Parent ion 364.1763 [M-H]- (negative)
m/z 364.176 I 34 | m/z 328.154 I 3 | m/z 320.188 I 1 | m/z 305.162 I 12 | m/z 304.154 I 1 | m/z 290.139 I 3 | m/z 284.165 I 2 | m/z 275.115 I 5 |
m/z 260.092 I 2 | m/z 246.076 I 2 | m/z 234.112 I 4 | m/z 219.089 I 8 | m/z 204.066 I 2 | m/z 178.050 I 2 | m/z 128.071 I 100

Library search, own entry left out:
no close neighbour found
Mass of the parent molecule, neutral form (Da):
365.1838
Suggest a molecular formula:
C19H27NO6
Enter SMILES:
C1CCC(C(=O)O)N(C(=O)C(CC)c2cc(OC)c(OC)c(OC)c2)C1
Which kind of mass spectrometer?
Orbitrap ID-X
Which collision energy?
merged NCE 20/30/60
